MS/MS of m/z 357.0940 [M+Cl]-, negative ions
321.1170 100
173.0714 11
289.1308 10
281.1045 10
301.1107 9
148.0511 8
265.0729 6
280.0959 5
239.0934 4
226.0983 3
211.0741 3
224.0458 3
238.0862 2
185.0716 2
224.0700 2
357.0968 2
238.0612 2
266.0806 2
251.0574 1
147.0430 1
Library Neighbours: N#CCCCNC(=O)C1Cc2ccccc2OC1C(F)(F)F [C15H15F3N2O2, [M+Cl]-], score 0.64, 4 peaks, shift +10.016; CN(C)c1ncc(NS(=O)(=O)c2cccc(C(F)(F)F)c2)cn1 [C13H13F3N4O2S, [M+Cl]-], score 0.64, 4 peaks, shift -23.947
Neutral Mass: 322.1241
Formula: C15H16F2N4O2
Fragments: 321.1170 C15H15F2N4O2-, 281.1045 C15H13N4O2-, 173.0714 C10H9N2O-
Smiles: CC(=O)Nc1cc(C(=O)Nc2cnn(C)c2C(F)F)ccc1C
Name: N-[5-(difluoromethyl)-1-methyl-1H-pyrazol-4-yl]-3-acetamido-4-methylbenzamide
Instrument: Orbitrap ID-X
Collision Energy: stepped or merged NCE 15/20/60
